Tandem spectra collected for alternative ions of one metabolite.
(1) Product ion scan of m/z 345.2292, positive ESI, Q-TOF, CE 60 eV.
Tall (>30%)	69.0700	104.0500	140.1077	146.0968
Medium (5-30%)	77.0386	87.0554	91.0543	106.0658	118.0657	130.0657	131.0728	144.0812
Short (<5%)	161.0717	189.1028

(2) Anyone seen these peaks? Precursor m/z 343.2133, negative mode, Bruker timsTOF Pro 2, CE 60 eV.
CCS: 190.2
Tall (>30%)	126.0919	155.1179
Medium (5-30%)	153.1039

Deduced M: 344.2219 from 345.2292 as [M+H]+, 344.2206 from 343.2133 as [M-H]-.
1. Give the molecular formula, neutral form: C19H28N4O2
2. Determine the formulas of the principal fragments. from the [M-H]- precursor, 155.1179 C8H15N2O-, 153.1039 C8H13N2O-, 126.0919 C7H12NO-
3. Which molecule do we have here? N-(2-{[(1-phenylpyrrolidin-3-yl)carbamoyl]amino}ethyl)cyclopentanecarboxamide
4. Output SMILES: O=C(NCCNC(=O)C1CCCC1)NC1CCN(c2ccccc2)C1
